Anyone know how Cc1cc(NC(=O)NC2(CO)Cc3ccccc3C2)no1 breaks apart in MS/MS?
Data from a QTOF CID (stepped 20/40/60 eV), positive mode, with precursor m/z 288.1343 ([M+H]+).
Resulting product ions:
mz:99.0555 | height:493 | ann:C4H7N2O+; mz:115.0546 | height:212 | ann:C9H7+; mz:117.0703 | height:710 | ann:C9H9+; mz:125.0351 | height:381 | ann:C5H5N2O2+; mz:127.0548 | height:157 | ann:C10H7+; mz:128.0625 | height:380 | ann:C10H8+; mz:129.0703 | height:1000 | ann:C10H9+; mz:142.0617 | height:709 | ann:C5H8N3O2+
CCS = 165.1
